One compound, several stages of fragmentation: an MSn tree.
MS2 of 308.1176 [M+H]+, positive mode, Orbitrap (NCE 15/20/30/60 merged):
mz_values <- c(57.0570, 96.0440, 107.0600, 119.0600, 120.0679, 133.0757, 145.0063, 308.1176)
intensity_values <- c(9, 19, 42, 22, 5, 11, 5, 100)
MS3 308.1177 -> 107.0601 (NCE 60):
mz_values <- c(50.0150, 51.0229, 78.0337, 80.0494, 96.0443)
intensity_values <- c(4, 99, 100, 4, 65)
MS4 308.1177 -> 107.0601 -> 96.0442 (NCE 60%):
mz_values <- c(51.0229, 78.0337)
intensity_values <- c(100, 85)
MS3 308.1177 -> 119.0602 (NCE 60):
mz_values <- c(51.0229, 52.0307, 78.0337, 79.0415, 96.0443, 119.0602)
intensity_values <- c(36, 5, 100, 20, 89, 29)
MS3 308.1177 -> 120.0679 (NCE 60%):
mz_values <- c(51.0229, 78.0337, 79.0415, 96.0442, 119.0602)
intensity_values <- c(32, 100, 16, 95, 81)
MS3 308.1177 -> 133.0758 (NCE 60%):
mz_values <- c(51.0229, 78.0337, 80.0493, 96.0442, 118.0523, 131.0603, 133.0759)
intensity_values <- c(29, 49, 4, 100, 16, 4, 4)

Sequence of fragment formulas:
C13H18N5O2S+ -(C7H11N3O2S)-> C6H7N2+
C13H18N5O2S+ -(C6H11N3O2S)-> C7H7N2+
C13H18N5O2S+ -(C6H10N3O2S)-> C7H8N2+
C13H18N5O2S+ -(C5H9N3O2S)-> C8H9N2+
FORMULA	C13H17N5O2S
SMILES	CN(C1CN(c2ccccn2)C1)S(=O)(=O)c1cnn(C)c1
